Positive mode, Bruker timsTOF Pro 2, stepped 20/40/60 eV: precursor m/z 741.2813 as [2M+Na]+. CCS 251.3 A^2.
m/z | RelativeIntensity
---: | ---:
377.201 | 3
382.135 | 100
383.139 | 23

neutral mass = 359.1457
formula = C16H20F3N3O3
